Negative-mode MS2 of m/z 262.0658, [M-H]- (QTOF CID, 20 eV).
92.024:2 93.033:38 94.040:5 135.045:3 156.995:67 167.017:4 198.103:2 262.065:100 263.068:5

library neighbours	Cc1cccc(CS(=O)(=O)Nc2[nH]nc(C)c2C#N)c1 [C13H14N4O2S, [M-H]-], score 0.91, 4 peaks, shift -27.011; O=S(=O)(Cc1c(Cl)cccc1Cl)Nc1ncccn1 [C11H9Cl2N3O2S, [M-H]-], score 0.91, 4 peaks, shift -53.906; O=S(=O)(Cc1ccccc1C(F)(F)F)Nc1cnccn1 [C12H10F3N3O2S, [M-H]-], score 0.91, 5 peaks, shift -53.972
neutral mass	263.0728
candidate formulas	C12H13N3O2S (+0.9 ppm), C10H15FNO4P (+3.1 ppm), C9H12ClF2N5 (-7.0 ppm), C12H10FN3O3 (+9.3 ppm), C9H15Cl2N5 (+10.0 ppm); 29 CHNOPSFCl formulas within 10 ppm
formula	C12H13N3O2S
fragments	167.017 C8H7O2S-; 156.995 C4H3N3O2S-; 94.040 C4H4N3-
smiles	O=S(=O)(Cc1cccc(C)c1)Nc1cnccn1
name	1-(3-methylphenyl)-N-(pyrazin-2-yl)methanesulfonamide
